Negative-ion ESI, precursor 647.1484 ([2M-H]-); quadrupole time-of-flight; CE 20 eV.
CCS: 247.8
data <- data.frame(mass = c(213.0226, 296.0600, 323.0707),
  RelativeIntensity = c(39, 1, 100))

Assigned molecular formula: C14H16N2O5S. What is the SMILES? CCc1oncc1NS(=O)(=O)c1cc(C)c(C)c(C(=O)O)c1.
